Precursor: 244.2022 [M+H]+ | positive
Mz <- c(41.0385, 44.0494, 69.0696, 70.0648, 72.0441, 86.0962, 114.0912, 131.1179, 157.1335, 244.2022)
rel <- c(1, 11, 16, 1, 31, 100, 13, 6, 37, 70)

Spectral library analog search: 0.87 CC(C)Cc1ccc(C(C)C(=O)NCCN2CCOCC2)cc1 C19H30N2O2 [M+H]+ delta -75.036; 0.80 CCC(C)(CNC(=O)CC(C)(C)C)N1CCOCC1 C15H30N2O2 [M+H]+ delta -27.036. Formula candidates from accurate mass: C12H25N3O2 (+1.0 ppm). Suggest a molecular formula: C12H25N3O2. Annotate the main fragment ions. 157.1335 C8H17N2O+; 86.0962 C5H12N+; 72.0441 C3H6NO+. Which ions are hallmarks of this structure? 86.0962 = leucine/isoleucine immonium. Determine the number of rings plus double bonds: 2. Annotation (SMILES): CCC(C)C(N)C(=O)NCCN1CCOCC1. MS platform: Orbitrap ID-X. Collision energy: merged NCE 20/30/60.
